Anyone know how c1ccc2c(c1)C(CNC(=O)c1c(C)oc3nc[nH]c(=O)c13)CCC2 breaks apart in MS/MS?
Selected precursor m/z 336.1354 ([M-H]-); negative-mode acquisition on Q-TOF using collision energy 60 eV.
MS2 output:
     peak  Peak m/z   int [%]     label
---------------------------------------
        1  205.0487         9 C9H7N3O3-
        2  176.0459        13 C8H6N3O2-
        3  176.0223         7 C8H4N2O3-
        4  175.0149         8 C8H3N2O3-
        5  161.0357        39 C8H5N2O2-
        6  148.0277       100 C7H4N2O2-
        7  147.0203        36 C7H3N2O2-
        8  135.0329        11
        9  119.0250         3  C6H3N2O-
       10  106.0293         6
       11  105.0457         4   C6H5N2-
       12   92.9976        19
       13   79.0184        18    C5H3O-
       14   78.0346         6    C5H4N-
       15   78.0103         6
       16   76.0188         4
